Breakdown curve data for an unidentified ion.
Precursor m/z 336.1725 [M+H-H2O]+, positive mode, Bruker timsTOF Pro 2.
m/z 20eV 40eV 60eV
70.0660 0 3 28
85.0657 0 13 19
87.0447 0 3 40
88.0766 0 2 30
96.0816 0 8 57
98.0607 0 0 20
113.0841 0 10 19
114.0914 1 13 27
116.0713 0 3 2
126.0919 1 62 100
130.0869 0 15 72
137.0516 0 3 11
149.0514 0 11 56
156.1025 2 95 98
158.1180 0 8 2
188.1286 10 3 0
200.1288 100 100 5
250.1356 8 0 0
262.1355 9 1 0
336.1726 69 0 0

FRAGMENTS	114.0914 C6H12NO+, 113.0841 C6H11NO+, 98.0607 C5H8NO+, 96.0816 C6H10N+, 70.0660 C4H8N+
FORMULA	C20H23N3O3
NAME	1-(2-cyclopropoxybenzoyl)-2-(5-cyclopropyl-1,2,4-oxadiazol-3-yl)piperidine
SMILES	O=C(c1ccccc1OC1CC1)N1CCCCC1c1noc(C2CC2)n1
